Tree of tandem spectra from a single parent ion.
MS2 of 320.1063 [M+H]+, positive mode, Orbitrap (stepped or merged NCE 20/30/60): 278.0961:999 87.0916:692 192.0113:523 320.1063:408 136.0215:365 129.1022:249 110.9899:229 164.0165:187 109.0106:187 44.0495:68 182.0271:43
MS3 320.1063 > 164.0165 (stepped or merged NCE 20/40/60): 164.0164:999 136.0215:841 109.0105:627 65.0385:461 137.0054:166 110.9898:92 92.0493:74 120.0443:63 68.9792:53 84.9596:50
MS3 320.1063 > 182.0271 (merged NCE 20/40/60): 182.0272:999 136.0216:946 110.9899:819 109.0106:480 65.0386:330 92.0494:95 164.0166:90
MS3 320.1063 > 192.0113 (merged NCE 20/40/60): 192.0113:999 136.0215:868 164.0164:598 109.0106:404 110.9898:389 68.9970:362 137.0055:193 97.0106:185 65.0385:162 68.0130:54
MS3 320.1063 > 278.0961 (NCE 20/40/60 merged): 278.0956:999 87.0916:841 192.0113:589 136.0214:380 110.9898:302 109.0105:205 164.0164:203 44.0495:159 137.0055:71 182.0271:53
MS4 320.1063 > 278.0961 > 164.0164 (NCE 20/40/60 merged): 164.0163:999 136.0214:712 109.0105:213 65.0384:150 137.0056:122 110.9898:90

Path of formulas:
C15H18N3O3S+ -(C7H12N2O2)-> C8H6NOS+
C15H18N3O3S+ -(C6H12N2O)-> C9H6NO2S+
C15H18N3O3S+ -(C2H2O)-> C13H16N3O2S+ -(C5H10N2O)-> C8H6NOS+
Q: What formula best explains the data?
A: C15H17N3O3S
Q: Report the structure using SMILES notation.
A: CC(=O)N1CCN(C(=O)Cc2cc(-c3cccs3)on2)CC1
